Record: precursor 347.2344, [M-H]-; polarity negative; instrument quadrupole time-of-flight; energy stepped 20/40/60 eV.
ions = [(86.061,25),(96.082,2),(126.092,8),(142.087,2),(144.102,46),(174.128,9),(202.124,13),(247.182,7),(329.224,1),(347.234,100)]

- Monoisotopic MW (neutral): 348.2413
- Proposed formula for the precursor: C20H31N2O3-
- Fragment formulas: 202.124 C13H16NO-; 174.128 C12H16N-; 144.102 C7H14NO2-; 126.092 C7H12NO-; 86.061 C4H8NO-
- What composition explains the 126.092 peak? C7H12NO-
- Loss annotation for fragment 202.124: C7H15NO2
- Determine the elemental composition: C20H32N2O3
- Count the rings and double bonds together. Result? 6
- Groups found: alcohol; urea; benzene ring
- Which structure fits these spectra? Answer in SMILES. CCC(C)(C)c1ccc(CNC(=O)N(C)CC2(O)CCOCC2)cc1
